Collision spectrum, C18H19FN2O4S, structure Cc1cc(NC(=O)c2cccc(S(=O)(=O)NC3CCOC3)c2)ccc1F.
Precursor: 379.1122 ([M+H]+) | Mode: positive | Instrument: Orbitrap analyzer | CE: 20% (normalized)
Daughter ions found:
70.0647 100
71.0487 169
228.0818 25
272.0588 999
294.0605 23
309.0708 34
379.1129 165
